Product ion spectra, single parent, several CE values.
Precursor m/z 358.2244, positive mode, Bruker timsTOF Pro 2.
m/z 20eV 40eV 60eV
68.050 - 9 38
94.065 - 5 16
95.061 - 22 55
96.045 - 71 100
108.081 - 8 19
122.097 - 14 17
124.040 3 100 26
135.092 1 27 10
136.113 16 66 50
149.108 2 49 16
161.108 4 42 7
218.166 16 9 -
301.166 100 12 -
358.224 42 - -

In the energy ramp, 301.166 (C16H21N4O2+) starts as the base peak and 96.045 (C5H6NO+) ends as it.
ADDUCT	[M+H]+
FRAGMENTS	301.166 C16H21N4O2+; 218.166 C13H20N3+; 161.108 C10H13N2+; 149.108 C9H13N2+; 136.113 C9H14N+; 135.092 C8H11N2+; 124.040 C6H6NO2+; 122.097 C8H12N+
FORMULA	C19H27N5O2
SMILES	Cc1nc(C)c(C(=O)NCC2CCCN(C3CC3)C2c2ccnn2C)o1
